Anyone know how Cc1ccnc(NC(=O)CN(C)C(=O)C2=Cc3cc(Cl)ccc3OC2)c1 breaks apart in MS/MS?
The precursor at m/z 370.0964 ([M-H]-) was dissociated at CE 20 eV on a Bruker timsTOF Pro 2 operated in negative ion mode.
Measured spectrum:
96.0456 22 [C5H6NO-] | 107.0621 57 [C6H7N2-] | 126.9956 146 [C6H4ClO-] | 140.0019 31 | 177.0095 21 [C10H6ClO-] | 178.0979 44 [C9H12N3O-] | 218.0369 54 [C12H9ClNO-] | 230.0947 230 | 234.0340 28 | 236.0487 532 [C12H11ClNO2-] | 250.0296 28 | 262.0284 999 [C13H9ClNO3-] | 370.0948 46 [C19H17ClN3O3-]
Collision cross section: 191.2
